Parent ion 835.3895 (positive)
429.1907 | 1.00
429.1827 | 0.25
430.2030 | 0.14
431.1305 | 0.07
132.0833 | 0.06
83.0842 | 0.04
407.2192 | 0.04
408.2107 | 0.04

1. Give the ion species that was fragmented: [2M+Na]+
2. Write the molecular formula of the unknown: C23H26N4O3
3. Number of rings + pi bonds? 13
4. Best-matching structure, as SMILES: N(CC(CO)Cc1cccnc1)C(=O)c1ccc2c(=O)n3c(nc2c1)CCCCC3
5. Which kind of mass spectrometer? Bruker timsTOF Pro 2
6. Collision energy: 20/40/60 eV combined
7. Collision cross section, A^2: 277.7
